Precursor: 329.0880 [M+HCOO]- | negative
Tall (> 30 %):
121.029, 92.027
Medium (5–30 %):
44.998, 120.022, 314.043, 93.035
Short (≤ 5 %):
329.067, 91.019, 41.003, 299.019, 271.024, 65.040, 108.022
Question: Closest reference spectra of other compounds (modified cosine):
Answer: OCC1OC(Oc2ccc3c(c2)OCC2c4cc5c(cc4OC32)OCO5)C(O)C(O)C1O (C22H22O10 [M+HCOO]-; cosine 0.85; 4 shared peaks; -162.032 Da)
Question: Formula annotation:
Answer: C13H16O7
Question: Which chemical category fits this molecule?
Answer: Organooxygen compounds / Carbohydrates and carbohydrate conjugates
Question: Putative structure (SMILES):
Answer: O=Cc1ccc(OC2OC(CO)C(O)C(O)C2O)cc1
Question: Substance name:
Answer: Helicide
Question: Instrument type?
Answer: Orbitrap ID-X, MSn scans merged into one pseudo-MS2
Question: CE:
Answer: merged NCE 15/20/40/60
